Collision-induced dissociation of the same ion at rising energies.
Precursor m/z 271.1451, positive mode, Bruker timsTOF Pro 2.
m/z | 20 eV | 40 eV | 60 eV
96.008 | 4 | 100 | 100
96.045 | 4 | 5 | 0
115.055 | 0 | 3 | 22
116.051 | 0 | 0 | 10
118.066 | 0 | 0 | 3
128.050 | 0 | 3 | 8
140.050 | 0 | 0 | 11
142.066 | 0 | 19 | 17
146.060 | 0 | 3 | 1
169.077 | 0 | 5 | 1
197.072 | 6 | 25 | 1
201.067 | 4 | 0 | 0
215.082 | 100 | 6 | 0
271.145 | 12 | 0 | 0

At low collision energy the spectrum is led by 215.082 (C12H11N2O2+); at high energy, 96.008 (C4H2NO2+) takes over.
1. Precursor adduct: [M+H]+
2. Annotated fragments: 215.082 C12H11N2O2+, 197.072 C12H9N2O+, 142.066 C10H8N+, 140.050 C10H6N+, 115.055 C9H7+, 96.008 C4H2NO2+
3. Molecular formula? C16H18N2O2
4. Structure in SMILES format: CC1CC(C)(C)N(C(=O)c2cocn2)c2ccccc21
5. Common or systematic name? 2,2,4-trimethyl-1-(1,3-oxazole-4-carbonyl)-1,2,3,4-tetrahydroquinoline
